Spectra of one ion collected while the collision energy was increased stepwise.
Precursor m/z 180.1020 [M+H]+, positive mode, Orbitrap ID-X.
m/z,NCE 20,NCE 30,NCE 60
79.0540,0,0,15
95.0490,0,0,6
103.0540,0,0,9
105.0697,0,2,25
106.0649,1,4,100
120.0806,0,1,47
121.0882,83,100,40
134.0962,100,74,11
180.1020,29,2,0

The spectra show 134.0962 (C9H12N+) as the strongest signal at low energy, with 106.0649 (C7H8N+) taking its place at high energy.
fragments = 134.0962 C9H12N+; 121.0882 C8H11N+; 120.0806 C8H10N+; 106.0649 C7H8N+; 105.0697 C8H9+
formula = C10H13NO2
smiles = Cc1cccc(C)c1NCC(=O)O
